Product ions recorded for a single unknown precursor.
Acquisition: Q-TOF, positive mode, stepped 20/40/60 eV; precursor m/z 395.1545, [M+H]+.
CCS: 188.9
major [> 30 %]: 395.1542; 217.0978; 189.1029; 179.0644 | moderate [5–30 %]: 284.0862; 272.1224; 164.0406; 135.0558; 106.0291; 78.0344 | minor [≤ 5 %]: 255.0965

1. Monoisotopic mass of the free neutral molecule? 394.1463
2. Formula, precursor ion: C21H23N4O2S+
3. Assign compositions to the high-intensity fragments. 284.0862 C15H14N3OS+; 217.0978 C12H13N2O2+; 189.1029 C11H13N2O+; 179.0644 C9H11N2S+; 78.0344 C5H4N+
4. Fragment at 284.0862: C15H14N3OS+
5. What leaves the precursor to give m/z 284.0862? C6H9NO
6. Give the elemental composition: C21H22N4O2S
7. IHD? 13
8. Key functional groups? amide; benzene ring; pyridine; piperidine; thiazole
9. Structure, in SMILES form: Cc1cc(C)c2nc(NC(=O)C3CCN(C(=O)c4ccccn4)CC3)sc2c1
